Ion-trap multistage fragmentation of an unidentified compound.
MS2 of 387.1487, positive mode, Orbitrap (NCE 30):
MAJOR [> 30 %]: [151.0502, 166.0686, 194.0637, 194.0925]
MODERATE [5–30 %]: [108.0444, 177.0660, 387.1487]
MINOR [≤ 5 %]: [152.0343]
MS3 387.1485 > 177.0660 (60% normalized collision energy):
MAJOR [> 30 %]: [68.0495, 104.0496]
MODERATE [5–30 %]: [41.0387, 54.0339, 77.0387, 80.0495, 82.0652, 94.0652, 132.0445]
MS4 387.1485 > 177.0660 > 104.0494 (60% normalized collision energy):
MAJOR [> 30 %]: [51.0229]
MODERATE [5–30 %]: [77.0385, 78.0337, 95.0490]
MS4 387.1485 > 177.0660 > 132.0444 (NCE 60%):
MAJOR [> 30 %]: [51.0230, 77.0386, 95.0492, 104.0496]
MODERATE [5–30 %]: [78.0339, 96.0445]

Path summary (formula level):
C19H23N4O3S+ -(C10H14N2OS)-> C9H9N2O2+ -(C2H3NO2)-> C7H6N+
C19H23N4O3S+ -(C10H14N2OS)-> C9H9N2O2+ -(CH3NO)-> C8H6NO+
The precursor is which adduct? [M+H]+
Which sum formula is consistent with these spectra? C19H22N4O3S
Deduced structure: n1coc(C2C3CC2N(C(=O)Cc2sc(C4CCC4)nc2C)C3)c1C(N)=O
